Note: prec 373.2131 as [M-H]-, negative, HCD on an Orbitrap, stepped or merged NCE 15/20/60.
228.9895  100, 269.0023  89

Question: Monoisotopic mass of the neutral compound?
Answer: 374.2206
Question: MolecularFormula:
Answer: C21H30N2O4
